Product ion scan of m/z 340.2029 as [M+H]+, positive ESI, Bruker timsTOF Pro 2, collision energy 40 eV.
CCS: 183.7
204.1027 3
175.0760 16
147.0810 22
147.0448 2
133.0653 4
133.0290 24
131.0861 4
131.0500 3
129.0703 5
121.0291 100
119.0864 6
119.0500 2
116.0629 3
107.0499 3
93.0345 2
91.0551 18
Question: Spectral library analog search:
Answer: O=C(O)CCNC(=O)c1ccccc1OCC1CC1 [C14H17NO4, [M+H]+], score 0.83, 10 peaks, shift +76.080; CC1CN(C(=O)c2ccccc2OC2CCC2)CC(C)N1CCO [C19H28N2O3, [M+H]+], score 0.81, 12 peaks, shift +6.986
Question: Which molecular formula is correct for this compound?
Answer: C20H25N3O2
Question: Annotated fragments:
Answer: 175.0760 C11H11O2+; 147.0810 C10H11O+; 133.0290 C8H5O2+; 121.0291 C7H5O2+; 91.0551 C7H7+
Question: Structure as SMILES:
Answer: Cc1nccn1C1CCCN(C(=O)c2ccccc2OCC2CC2)C1
